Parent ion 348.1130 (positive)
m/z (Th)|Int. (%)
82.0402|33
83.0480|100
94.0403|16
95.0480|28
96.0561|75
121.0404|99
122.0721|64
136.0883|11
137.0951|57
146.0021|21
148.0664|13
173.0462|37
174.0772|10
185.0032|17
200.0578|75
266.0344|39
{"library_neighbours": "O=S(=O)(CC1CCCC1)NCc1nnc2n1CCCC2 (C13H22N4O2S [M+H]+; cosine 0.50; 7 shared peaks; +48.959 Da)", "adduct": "[M+H]+", "formula": "C15H17N5O3S", "fragments": "266.0344 C9H8N5O3S+; 185.0032 C6H5N2O3S+; 146.0021 C3H4N3O2S+; 122.0721 C6H8N3+; 121.0404 C6H5N2O+; 96.0561 C4H6N3+; 94.0403 C4H4N3+; 82.0402 C3H4N3+", "smiles": "CCc1noc2ncc(S(=O)(=O)Nc3ccnn3CC3CC3)cc12", "instrument": "Bruker timsTOF Pro 2", "collision_energy": "40 eV", "ccs": "185.4"}
